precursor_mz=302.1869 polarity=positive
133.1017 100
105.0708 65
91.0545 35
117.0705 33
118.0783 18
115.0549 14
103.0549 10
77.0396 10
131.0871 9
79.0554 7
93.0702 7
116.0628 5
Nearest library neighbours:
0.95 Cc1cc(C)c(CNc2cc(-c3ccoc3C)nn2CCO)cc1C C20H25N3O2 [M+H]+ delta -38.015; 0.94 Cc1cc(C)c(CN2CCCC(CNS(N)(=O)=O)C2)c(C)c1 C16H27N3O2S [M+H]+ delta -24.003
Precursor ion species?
[M+H]+
Candidate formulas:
C9H25ClFN7O (+1.0 ppm), C14H24FN3O3 (-1.8 ppm), C17H23N3O2 (+2.0 ppm), C14H27N3O2S (-9.2 ppm); 14 CHNOPSFCl formulas within 10 ppm
Neutral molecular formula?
C17H23N3O2
Which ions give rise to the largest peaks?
133.1017 C10H13+; 118.0783 C9H10+; 117.0705 C9H9+; 115.0549 C9H7+; 105.0708 C8H9+; 103.0549 C8H7+; 91.0545 C7H7+; 77.0396 C6H5+
Diagnostic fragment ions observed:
91.0545 = benzyl/tropylium; 77.0396 = phenyl
Output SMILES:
Cc1cc(C)c(CN2CCN3C(=O)C(=O)NCC3C2)cc1C
Instrument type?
Bruker timsTOF Pro 2
Energy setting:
60 eV
Collision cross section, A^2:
179.2
